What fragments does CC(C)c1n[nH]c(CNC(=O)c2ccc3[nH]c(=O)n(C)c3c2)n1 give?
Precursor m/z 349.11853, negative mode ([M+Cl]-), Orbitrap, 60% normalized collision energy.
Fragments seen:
190.06238(1000) C9H8N3O2-
147.05633(488) C8H7N2O-
139.09885(385) C6H11N4-
41.99811(230) CNO-
172.05188(139) C9H6N3O-
132.03287(52)
175.03893(52)
110.07198(27) C5H8N3-
